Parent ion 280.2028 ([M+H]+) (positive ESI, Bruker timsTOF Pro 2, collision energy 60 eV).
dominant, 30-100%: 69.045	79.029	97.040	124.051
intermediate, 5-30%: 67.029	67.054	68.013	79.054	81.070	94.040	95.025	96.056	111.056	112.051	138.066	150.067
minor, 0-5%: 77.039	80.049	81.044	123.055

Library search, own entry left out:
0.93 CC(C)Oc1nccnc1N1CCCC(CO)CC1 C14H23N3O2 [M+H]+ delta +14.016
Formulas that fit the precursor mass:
C8H25N9S (+0.6 ppm), C13H30NO3P (-2.9 ppm), C15H25N3O2 (+3.0 ppm), C10H26ClN7 (+6.1 ppm); 9 CHNOPSFCl formulas within 10 ppm
What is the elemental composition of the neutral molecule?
C15H25N3O2
What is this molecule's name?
6,6-dimethyl-1-[3-(propan-2-yloxy)pyrazin-2-yl]azepan-4-ol
SMILES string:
CC(C)Oc1nccnc1N1CCC(O)CC(C)(C)C1
